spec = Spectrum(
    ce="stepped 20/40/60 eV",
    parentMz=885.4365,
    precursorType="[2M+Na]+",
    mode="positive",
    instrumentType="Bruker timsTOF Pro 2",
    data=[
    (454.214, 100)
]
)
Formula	C23H33N3O3S
Precursor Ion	C46H66N6NaO6S2+
